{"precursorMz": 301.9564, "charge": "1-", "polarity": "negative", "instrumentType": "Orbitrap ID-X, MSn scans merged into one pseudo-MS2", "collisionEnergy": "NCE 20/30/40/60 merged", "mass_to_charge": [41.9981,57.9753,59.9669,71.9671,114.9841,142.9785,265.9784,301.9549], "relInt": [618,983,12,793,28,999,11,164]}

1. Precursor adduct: [M-H]-
2. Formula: C10H7Cl2N3O2S
3. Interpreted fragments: 41.9981 CNO-
4. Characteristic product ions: 41.9981 = cyanate
5. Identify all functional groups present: thioether, benzene ring, aryl chloride
6. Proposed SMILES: O=c1[nH]nc(SCc2cc(Cl)ccc2Cl)c(=O)[nH]1
